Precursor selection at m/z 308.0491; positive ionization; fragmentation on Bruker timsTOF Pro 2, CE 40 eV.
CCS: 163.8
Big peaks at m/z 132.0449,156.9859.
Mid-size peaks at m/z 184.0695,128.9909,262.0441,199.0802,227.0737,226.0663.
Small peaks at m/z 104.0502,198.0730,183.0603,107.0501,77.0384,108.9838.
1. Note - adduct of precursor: [M+H]+
2. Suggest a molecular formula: C15H11ClFNO3
3. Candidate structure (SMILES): O=C(O)Cc1cccc(NC(=O)c2ccc(F)cc2Cl)c1
4. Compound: 2-[3-(2-chloro-4-fluorobenzamido)phenyl]acetic acid
